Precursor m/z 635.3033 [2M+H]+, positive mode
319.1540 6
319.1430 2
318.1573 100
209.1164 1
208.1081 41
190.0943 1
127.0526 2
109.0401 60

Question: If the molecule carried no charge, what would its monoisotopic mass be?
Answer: 317.1488
Question: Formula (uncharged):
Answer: C15H19N5O3
Question: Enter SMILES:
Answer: C1COC(C)C(c2nc(C3CC3)no2)N1C(=O)c1cn(C)cn1
Question: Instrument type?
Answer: Bruker timsTOF Pro 2
Question: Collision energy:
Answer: 20/40/60 eV combined
Question: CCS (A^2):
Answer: 243.5
